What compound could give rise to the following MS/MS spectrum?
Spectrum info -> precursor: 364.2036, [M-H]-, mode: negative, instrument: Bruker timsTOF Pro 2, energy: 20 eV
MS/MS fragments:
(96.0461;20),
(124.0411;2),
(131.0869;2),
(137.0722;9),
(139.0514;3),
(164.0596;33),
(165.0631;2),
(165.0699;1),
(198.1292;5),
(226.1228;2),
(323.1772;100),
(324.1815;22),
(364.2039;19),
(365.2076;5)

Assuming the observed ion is [M-H]-, M is 364.2036 + 1.0073 = 365.2109 Da.
At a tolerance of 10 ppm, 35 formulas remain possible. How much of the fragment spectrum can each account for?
C14H29ClFN7O +0.7 ppm, 79%
C13H29FN7O2P +1.2 ppm, 85%
C22H27N3O2 +1.5 ppm, 83%
C12H25F2N9O2 +2.6 ppm, 84%
C14H31N5O4S +3.3 ppm, 65%
Parsimony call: C22H27N3O2 (+1.5 ppm, RDBE 11) beats C13H29FN7O2P, which covers the fragments equally but needs more heteroatom kinds.
Fragment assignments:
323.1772 C20H23N2O2-, loss of acetonitrile (C2H3N)
198.1292 C14H16N-, loss of C8H10N2O2
164.0596 C8H8N2O2-, loss of C14H18N
137.0722 C7H9N2O-, loss of C15H17NO
96.0461 C5H6NO-, loss of C17H20N2O
Pretty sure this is Cc1noc(C2CC2)c1NC(=O)N1CCCC1C1CCCc2ccccc21 - formula checks out as C22H27N3O2.
